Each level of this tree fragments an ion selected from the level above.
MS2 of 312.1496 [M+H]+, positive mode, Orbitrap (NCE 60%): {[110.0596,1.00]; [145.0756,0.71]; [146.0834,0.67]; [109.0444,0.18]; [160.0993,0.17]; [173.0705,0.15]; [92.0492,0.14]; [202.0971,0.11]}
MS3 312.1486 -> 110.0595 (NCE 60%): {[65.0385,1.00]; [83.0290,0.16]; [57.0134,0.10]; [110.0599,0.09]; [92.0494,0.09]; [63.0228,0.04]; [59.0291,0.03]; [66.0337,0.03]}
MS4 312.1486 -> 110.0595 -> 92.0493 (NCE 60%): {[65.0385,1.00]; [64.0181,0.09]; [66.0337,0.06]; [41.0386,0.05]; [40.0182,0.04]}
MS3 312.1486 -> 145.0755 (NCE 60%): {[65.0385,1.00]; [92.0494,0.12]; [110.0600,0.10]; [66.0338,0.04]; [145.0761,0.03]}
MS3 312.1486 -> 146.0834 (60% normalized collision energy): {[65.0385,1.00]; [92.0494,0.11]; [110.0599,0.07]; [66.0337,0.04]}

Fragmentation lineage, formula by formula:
C18H19FN3O+ -(C9H10FNO)-> C9H9N2+
C18H19FN3O+ -(C9H9FNO)-> C9H10N2+
Q: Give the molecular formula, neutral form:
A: C18H18FN3O
Q: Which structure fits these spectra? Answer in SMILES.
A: Cc1ccc2nc(C)c(C(=O)N(C)Cc3ccc(F)cc3)n2c1
